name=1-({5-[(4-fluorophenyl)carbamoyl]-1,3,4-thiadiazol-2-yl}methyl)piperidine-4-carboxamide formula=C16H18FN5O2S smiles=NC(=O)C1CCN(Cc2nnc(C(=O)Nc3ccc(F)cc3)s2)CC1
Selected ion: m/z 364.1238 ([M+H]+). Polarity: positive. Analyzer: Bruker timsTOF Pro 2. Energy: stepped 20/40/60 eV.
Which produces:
[96.081, 9] [C6H10N+], [98.060, 11] [C5H8NO+], [112.076, 8] [C6H10NO+], [141.103, 100] [C7H13N2O+], [364.124, 6] [C16H19FN5O2S+]
